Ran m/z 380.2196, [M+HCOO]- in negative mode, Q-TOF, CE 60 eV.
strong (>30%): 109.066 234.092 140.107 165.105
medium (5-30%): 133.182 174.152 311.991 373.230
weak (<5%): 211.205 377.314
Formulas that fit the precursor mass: C18H29N3O3 (+1.5 ppm), C16H26FN7 (-5.9 ppm), C18H32ClF2N (+6.8 ppm), C15H33N3O3S (-8.5 ppm); 16 CHNOPSFCl formulas within 10 ppm
Which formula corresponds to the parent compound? C18H29N3O3
Determine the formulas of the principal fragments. 165.105 C9H13N2O-, 109.066 C7H9O-
In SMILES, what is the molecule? Cn1cc(C(=O)NCC(O)C2CCCCC2)c(C2CCOCC2)n1
